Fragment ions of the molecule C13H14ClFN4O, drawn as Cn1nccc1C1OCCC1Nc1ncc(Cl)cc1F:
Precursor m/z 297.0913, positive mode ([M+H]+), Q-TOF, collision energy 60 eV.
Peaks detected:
(69.0341 7.0)[C4H5O+] (77.0389 7.0) (83.0609 55.6)[C4H7N2+] (95.0607 60.6)[C5H7N2+] (109.0400 12.1)[C5H5N2O+] (109.9796 27.2)[C5HClN+] (112.0436 7.3)[C5H5FN2+] (118.0530 16.2)[C7H6N2+]
(129.9858 100.0)[C5H2ClFN+] (133.0764 7.8)[C8H9N2+] (146.0045 15.2) (147.0122 6.6)[C5H5ClFN2+] (151.0866 11.8)[C8H11N2O+] (159.0125 26.5)[C6H5ClFN2+] (165.0216 7.1)[C8H6ClN2+] (185.0281 13.0)[C8H7ClFN2+]
Ion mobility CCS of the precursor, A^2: 166.2
